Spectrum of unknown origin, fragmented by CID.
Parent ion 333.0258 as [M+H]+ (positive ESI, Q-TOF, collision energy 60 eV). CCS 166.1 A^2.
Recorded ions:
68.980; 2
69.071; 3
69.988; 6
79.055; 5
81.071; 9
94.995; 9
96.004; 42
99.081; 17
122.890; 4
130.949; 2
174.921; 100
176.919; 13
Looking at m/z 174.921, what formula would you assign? C5H4BrS+. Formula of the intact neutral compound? C12H17BrN2O2S. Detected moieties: urea, thiophene, aryl bromide. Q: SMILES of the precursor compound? O=C(NCc1cc(Br)cs1)NCC1CCOCC1.
